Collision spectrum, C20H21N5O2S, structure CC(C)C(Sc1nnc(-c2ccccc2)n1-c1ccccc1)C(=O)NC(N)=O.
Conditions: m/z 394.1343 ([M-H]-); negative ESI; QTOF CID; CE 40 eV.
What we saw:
STRONG: 252.0598 [C14H10N3S-] 262.1029 [C13H16N3OS-]
MEDIUM: 220.0880 [C14H10N3-] 235.1000 242.1020 117.0466
WEAK: 196.1141 351.1290 [C19H19N4OS-]
Collision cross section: 202.4
